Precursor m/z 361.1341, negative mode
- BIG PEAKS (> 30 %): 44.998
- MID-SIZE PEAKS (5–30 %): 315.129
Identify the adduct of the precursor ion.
[M+HCOO]-
Which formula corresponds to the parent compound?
C16H20N4OS
What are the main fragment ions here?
315.129 C16H19N4OS-
Connectivity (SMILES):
Cc1csc(C(=O)N2CCC(Nc3cc(C)ncn3)CC2)c1
Instrument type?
Orbitrap ID-X
CE:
NCE 20
